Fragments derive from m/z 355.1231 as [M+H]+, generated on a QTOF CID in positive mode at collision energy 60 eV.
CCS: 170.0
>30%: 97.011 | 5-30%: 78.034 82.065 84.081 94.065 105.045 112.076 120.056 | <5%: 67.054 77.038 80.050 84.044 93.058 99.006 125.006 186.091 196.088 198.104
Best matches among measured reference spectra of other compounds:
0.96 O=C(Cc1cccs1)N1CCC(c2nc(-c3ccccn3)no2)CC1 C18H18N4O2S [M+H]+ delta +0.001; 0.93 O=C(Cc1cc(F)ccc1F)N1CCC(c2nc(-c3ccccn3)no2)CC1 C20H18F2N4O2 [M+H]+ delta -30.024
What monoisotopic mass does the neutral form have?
354.1150
Candidate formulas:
C15H19FN4O3S (-1.0 ppm), C18H18N4O2S (+2.2 ppm), C13H19ClN8S (+4.6 ppm), C10H16F6N4O3 (+8.9 ppm); 95 CHNOPSFCl formulas within 10 ppm
Based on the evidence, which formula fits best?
C18H18N4O2S
Sum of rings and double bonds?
12
2D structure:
O=C(Cc1ccsc1)N1CCC(c2nc(-c3ccccn3)no2)CC1
